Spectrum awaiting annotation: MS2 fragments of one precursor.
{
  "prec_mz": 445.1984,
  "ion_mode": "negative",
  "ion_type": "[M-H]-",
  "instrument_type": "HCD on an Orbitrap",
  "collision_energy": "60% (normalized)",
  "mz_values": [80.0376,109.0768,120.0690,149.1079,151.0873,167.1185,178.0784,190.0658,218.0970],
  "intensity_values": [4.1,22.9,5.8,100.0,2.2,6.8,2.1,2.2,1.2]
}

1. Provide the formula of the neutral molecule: C24H26N6O3
2. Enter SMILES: CCCc1nc(C(C)(C)O)c(C(=O)O)n1Cc1ccc(-c2ccccc2-c2nn[nH]n2)cc1
3. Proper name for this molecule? Olmesartan
